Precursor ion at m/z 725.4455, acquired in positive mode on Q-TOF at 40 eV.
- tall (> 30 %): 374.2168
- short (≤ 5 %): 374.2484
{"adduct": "[2M+Na]+", "neutral_mass": "351.2270", "formula": "C17H29N5O3"}
